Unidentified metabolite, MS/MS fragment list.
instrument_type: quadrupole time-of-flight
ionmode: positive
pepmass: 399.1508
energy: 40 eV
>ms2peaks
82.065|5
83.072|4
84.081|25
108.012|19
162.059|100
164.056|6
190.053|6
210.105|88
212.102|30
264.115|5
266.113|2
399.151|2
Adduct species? [M+H]+. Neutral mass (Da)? 398.1431. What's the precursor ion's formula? C19H28ClN2O3S+. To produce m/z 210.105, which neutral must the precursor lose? C7H11NO3S. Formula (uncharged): C19H27ClN2O3S. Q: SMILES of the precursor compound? CC1(c2cccc(Cl)c2)CCN(C(=O)C2CCN(S(C)(=O)=O)CC2)CC1.
